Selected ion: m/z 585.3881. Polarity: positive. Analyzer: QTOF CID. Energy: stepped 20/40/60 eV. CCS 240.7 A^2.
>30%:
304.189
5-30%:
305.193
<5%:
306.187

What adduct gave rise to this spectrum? [2M+Na]+. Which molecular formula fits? C16H27NO3. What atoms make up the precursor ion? C32H54N2NaO6+.
